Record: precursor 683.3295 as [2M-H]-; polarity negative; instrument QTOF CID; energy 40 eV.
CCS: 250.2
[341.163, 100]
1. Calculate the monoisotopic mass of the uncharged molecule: 342.1692
2. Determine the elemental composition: C18H22N4O3
